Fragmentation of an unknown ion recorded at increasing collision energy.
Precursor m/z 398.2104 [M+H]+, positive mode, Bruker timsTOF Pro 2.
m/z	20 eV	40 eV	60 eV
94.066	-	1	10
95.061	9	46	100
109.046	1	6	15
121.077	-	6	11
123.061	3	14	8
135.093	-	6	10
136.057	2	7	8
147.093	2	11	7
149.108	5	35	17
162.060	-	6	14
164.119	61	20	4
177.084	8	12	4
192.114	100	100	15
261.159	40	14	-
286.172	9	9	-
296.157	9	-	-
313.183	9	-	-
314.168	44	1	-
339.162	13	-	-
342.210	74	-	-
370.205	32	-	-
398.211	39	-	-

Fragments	314.168 C18H21FN3O+; 192.114 C10H14N3O+; 123.061 C8H8F+; 109.046 C7H6F+
Formula	C20H24FN7O
Smiles	Cc1nnnn1C(Cc1ccc(F)cc1)C(=O)N1CCC(Cc2cnn(C)c2)C1
